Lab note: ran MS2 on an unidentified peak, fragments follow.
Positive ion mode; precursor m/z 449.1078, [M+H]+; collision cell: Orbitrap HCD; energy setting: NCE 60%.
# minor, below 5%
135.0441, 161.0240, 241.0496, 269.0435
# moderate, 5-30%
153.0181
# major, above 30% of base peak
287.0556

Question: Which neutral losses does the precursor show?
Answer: C6H10O5 (an anhydrohexose) to 287.0556
Question: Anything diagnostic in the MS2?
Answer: 153.0181 = flavonoid A-ring RDA ion (1,3A+)
Question: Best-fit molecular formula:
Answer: C21H20O11
Question: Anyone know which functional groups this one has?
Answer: phenol, alcohol, glycoside, benzene ring
Question: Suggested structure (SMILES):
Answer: O=c1cc(-c2ccc(OC3OC(CO)C(O)C(O)C3O)c(O)c2)oc2cc(O)cc(O)c12
Question: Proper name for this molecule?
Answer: luteolin-4'-o-glucoside
Question: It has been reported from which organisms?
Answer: Punica granatum, Pseudognaphalium affine, Phillyrea latifolia, Lathyrus pratensis, among others
